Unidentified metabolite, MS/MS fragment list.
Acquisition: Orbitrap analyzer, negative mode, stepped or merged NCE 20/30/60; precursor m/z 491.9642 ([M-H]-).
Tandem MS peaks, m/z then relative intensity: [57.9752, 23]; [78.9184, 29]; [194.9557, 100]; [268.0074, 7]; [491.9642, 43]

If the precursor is [M-H]-, then M = 491.9642 + 1.0073 = 492.9715 Da.
Elemental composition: C22H12BrN3O4S, -3.5 ppm, RDBE 18.
Subformula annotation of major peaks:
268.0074 C14H6NO3S-, loss of C8H5BrN2O
194.9557 C7H4BrN2-, loss of C15H7NO4S
78.9184 Br-, loss of C22H11N3O4S; bromide
57.9752 CNS-, loss of C21H11BrN2O4
Bond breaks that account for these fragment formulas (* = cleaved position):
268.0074 *SC(*)=Cc1ccc(-c2ccc3c(c2)C(=O)NC3=O)o1
194.9557 *C(=N)N(*)c1ccc(Br)cc1
Which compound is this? Bioymifi, C22H12BrN3O4S, SMILES N=C1SC(=Cc2ccc(-c3ccc4c(c3)C(=O)NC4=O)o2)C(=O)N1c1ccc(Br)cc1.
